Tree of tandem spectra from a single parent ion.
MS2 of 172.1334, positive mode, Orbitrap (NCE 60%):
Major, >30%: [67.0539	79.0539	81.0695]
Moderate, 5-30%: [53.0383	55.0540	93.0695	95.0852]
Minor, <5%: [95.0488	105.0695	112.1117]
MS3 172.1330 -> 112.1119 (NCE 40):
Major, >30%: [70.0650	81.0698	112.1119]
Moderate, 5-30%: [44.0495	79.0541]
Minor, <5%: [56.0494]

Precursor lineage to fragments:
C9H18NO2+ -(C2H4O2)-> C7H14N+
1. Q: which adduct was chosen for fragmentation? [M+H]+
2. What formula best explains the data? C9H17NO2
3. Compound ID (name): 2-[1-(methylamino)cyclohexyl]acetic acid
4. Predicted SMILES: CNC1(CC(=O)O)CCCCC1
